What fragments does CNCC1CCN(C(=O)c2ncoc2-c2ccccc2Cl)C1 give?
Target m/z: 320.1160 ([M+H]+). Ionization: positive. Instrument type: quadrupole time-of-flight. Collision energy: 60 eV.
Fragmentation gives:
Mid-size peaks (5-30%): 111.000, 178.006. Big peaks (30-100%): 123.000, 138.995, 150.011.
Collision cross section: 166.4
